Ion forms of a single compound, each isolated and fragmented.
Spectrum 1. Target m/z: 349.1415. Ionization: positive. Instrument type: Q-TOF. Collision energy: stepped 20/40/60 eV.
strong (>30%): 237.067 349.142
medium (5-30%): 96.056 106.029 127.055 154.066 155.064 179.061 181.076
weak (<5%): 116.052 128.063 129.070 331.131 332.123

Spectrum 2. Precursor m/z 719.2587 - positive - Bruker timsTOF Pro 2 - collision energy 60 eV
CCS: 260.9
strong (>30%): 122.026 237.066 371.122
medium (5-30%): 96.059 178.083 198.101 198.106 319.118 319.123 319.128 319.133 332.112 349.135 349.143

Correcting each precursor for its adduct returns 348.1342 from 349.1415 as [M+H]+; 348.1347 from 719.2587 as [2M+Na]+.
FORMULA: C18H16N6O2
FRAGMENTS: from the [M+H]+ precursor, 331.131 C18H15N6O+; 237.067 C14H9N2O2+; 181.076 C12H9N2+; 179.061 C12H7N2+; 96.056 C4H6N3+
SMILES: Cn1cnnc1CNC(=O)c1cc(-c2ccco2)nn1-c1ccccc1
